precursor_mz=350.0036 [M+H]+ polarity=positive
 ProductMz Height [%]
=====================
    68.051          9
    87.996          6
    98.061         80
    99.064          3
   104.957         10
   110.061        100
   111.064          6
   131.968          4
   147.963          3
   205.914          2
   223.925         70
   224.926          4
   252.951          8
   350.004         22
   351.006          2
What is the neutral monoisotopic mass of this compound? 348.9958
Formula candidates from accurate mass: C11H10Cl2FN5OS (-1.1 ppm), C11H12ClN3O4S2 (+1.6 ppm), C9H14ClFNO6PS (+3.2 ppm), C15H6F2NO5P (+3.3 ppm), C11H5FN7O2PS (+4.6 ppm); 115 CHNOPSFCl formulas within 10 ppm
Identify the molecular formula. C11H12ClN3O4S2
Precursor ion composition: C11H13ClN3O4S2+
Fragment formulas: 252.951 C6H6ClN2O3S2+; 223.925 C5H3ClNO3S2+; 131.968 C4H3ClNS+; 110.061 C6H8NO+; 98.061 C5H8NO+; 68.051 C4H6N+
Determine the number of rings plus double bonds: 7
Translate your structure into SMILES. Cc1noc(C)c1CNC(=O)c1cc(Cl)sc1S(N)(=O)=O
So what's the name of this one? 5-chloro-N-[(3,5-dimethyl-1,2-oxazol-4-yl)methyl]-2-sulfamoylthiophene-3-carboxamide
Which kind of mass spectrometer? Bruker timsTOF Pro 2
Collision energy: stepped 20/40/60 eV
CCS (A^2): 170.3
